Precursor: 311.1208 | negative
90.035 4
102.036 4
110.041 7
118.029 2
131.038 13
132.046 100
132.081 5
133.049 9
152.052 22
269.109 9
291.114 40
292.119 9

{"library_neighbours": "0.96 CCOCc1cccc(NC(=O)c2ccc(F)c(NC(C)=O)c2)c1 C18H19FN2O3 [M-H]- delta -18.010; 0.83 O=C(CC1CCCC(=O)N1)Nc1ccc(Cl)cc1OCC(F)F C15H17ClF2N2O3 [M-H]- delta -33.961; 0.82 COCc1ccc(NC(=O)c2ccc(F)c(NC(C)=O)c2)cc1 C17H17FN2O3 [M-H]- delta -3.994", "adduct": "[M-H]-", "candidate_formulas": "C12H25ClN2O3S (+2.0 ppm), C18H17FN2O2 (+2.1 ppm), C10H16N8O4 (-4.4 ppm); 39 CHNOPSFCl formulas within 10 ppm", "formula": "C18H17FN2O2", "fragments": "291.114 C18H15N2O2-; 152.052 C8H7FNO-; 132.046 C8H6NO-", "smiles": "c1(F)ccc(C(=O)Nc2ccc3c(c2)CCC3)cc1NC(C)=O", "instrument": "Bruker timsTOF Pro 2", "collision_energy": "40 eV", "ccs": "181.8"}
